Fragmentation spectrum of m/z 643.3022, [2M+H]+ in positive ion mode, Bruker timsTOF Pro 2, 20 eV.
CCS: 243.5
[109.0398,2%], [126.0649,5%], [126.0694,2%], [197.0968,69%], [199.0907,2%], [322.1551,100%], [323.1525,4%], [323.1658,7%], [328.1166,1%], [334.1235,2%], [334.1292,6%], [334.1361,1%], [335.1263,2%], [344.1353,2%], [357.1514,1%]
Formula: C19H19N3O2
Groups: amide, benzene ring, pyrazole
Name: N-{2H,3H,4H,5H-naphtho[1,2-b]oxepin-5-yl}-2-(1H-pyrazol-5-yl)acetamide
Smiles: O=C(Cc1ccn[nH]1)NC1CCCOc2c1ccc1ccccc21
